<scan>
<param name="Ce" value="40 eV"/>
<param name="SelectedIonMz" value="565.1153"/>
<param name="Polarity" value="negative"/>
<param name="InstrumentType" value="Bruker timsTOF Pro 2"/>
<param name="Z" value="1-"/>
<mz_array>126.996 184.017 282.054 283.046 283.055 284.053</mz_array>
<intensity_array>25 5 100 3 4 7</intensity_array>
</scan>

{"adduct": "[2M-H]-", "formula": "C13H14ClNO4", "fragments": "282.054 C13H13ClNO4-, 184.017 C8H7ClNO2-, 126.996 C6H4ClO-", "smiles": "c1cccc(Cl)c1OCC(=O)N1CCC(C(=O)O)C1"}
